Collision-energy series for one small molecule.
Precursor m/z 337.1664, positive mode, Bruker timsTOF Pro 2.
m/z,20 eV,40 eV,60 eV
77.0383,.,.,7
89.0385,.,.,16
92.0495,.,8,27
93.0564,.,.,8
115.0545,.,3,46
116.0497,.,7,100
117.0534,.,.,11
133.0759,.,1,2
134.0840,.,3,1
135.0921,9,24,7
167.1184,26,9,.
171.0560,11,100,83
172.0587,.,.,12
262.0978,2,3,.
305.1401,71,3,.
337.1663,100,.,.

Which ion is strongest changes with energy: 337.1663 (C19H21N4O2+) at the low end, 116.0497 (C8H6N+) at the high end.
ADDUCT	[M+H]+
FRAGMENTS	305.1401 C18H17N4O+; 171.0560 C10H7N2O+; 167.1184 C9H15N2O+; 135.0921 C8H11N2+; 116.0497 C8H6N+; 92.0495 C6H6N+
FORMULA	C19H20N4O2
SMILES	COCCN(Cc1ccccn1)C(=O)c1cc(-c2ccccc2)[nH]n1
